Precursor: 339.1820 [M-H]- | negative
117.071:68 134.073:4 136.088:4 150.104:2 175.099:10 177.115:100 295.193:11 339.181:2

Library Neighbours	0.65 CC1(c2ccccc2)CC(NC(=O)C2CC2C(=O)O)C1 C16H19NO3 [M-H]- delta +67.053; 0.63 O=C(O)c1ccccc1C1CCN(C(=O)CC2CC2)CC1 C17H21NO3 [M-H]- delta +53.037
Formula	C19H24N4O2
Groups	carboxylic acid, tertiary amine, benzene ring, pyrrolidine
Smiles	O=C(O)C1(c2ccccc2)CCN(Cc2nnc3n2CCCCC3)C1
Instrument	Bruker timsTOF Pro 2
Collision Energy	stepped 20/40/60 eV
Ccs	194.6
